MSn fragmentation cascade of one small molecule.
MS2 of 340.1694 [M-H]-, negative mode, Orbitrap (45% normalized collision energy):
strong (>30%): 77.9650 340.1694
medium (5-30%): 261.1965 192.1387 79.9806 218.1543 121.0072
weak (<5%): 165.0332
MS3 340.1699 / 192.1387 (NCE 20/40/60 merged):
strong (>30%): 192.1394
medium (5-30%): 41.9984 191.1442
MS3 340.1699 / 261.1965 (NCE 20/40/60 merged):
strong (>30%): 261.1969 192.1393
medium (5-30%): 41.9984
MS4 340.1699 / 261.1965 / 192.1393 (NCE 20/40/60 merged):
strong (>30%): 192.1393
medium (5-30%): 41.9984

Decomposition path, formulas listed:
C16H26N3O3S-, minus C4H8N2O2S gives C12H18NO-
C16H26N3O3S-, minus HNO2S gives C16H25N2O-, minus C4H7N gives C12H18NO-
Formula: C16H27N3O3S
Smiles: CC12CC3CC(C1)CC(C(=O)N1CCN(S(N)(=O)=O)CC1)(C3)C2
